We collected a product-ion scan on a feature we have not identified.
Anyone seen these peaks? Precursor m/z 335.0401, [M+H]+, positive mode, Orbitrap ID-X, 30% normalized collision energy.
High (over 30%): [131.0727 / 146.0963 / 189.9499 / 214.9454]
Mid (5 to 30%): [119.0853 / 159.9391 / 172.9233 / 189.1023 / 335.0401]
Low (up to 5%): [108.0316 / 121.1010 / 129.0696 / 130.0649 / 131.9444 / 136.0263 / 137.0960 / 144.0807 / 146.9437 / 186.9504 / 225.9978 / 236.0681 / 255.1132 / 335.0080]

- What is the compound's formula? C15H15BrN2O2
- Annotated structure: c1c(C)cc(C)c(C=NNC(=O)c2ccc(Br)o2)c1C
